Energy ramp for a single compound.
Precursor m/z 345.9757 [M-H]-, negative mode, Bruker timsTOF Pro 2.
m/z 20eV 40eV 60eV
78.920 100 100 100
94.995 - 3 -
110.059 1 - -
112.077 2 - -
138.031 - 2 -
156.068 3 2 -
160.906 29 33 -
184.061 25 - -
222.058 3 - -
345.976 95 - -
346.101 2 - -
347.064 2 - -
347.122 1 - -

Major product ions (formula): 184.061 C8H10NO4-, 160.906 C4H2BrS-, 78.920 Br-. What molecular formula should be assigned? C12H14BrNO4S. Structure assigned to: 2-[1-(3-bromothiophen-2-yl)-N-(oxan-4-yl)formamido]acetic acid. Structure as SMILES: O=C(O)CN(C(=O)c1sccc1Br)C1CCOCC1.
